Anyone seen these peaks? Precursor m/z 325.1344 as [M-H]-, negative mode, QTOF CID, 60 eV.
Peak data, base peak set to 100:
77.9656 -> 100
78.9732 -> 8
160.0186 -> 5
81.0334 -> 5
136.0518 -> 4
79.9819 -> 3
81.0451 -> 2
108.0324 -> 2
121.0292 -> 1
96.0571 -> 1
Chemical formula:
C14H22N4O3S
Identified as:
N-[2-(cyclohept-1-en-1-yl)ethyl]-1-methyl-5-sulfamoyl-1H-pyrazole-4-carboxamide
Write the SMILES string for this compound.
n1(C)ncc(C(=O)NCCC2=CCCCCC2)c1S(N)(=O)=O
